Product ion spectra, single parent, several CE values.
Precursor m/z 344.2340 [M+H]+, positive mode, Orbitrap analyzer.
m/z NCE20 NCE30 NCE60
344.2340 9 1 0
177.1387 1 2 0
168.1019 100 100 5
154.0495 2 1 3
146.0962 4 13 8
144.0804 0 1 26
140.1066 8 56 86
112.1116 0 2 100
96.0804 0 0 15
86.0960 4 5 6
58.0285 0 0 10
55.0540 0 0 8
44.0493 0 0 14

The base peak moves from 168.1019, C9H14NO2+, at the lowest energy to 112.1116, C7H14N+, at the highest.
Which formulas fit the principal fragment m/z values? 168.1019 C9H14NO2+; 146.0962 C10H12N+; 144.0804 C10H10N+; 140.1066 C8H14NO+; 112.1116 C7H14N+; 96.0804 C6H10N+; 58.0285 C2H4NO+; 44.0493 C2H6N+
Anyone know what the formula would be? C20H29N3O2
Can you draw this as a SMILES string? O=C1CCCCCCN1CC(=O)N1CCCCCC1c1ccncc1
